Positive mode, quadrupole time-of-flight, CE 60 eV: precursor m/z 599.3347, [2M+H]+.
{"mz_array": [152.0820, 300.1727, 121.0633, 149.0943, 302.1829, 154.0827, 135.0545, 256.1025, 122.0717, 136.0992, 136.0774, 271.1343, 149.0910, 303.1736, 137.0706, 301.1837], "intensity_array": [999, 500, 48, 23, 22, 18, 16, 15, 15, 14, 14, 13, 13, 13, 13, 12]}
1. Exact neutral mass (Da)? 299.1634
2. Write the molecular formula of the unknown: C17H21N3O2
3. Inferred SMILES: CCC(NC(=O)c1ccnc(NC)c1)c1ccccc1OC
4. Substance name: N-[1-(2-methoxyphenyl)propyl]-2-(methylamino)pyridine-4-carboxamide
